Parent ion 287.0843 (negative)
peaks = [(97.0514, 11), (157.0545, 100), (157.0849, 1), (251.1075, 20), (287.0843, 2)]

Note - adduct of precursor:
[M+Cl]-
MolecularFormula:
C10H16N6S
Give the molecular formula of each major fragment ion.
251.1075 C10H15N6S-, 97.0514 C3H5N4-
Putative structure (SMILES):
CN=C(NC#N)NCCSCc1nc[nH]c1C
Proposed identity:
cimetidine
Which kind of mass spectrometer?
Orbitrap ID-X
Energy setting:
NCE 15
